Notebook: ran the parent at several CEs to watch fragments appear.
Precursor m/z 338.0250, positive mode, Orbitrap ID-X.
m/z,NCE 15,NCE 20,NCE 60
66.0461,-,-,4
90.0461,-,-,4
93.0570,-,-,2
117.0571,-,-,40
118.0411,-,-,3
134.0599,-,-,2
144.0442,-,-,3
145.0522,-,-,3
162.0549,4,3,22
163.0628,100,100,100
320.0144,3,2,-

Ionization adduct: [M+H]+
For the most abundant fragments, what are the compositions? 163.0628 C9H9NO2+; 162.0549 C9H8NO2+; 117.0571 C8H7N+
Composition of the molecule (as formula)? C15H12ClNO4S
Resolved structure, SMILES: O=C(O)c1cccc2c1N(S(=O)(=O)c1ccccc1Cl)CC2
